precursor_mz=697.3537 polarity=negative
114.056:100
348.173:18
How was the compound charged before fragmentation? [2M-H]-
Top-ranked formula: C18H24FN3O3
Which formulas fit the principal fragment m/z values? 348.173 C18H23FN3O3-, 114.056 C5H8NO2-
Total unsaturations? 8
Inferred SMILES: O=C(O)C1CCCN1CCC(=O)N1CCN(c2ccc(F)cc2)CC1
Identified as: 1-{3-[4-(4-fluorophenyl)piperazin-1-yl]-3-oxopropyl}pyrrolidine-2-carboxylic acid
Instrument: Bruker timsTOF Pro 2
Energy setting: 40 eV
CCS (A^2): 253.3
